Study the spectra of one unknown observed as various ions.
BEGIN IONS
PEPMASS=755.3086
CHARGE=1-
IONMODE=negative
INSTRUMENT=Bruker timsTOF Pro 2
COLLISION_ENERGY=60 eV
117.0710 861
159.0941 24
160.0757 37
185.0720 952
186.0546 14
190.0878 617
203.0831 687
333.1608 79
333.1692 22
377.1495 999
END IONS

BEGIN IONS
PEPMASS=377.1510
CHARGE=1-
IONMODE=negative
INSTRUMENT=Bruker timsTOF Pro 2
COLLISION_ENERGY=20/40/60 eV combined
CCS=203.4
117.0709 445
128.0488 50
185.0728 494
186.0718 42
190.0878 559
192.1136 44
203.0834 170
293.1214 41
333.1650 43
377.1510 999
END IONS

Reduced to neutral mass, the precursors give 378.1579 from 755.3086 as [2M-H]-, 378.1583 from 377.1510 as [M-H]-.
- What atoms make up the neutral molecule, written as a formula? C22H22N2O4
- Which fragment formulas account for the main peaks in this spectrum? from the [M-H]- precursor, 333.1650 C21H21N2O2-; 203.0834 C11H11N2O2-; 190.0878 C11H12NO2-; 185.0728 C11H9N2O-; 117.0709 C9H9-
- Proposed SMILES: O=C(O)C1CN(C(=O)CN2C(=O)CCc3ccccc32)CC1c1ccccc1
